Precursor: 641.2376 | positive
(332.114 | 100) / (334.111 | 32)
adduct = [2M+Na]+
formula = C15H20ClN3O2
instrument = Bruker timsTOF Pro 2
collision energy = stepped 20/40/60 eV
ccs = 238.6
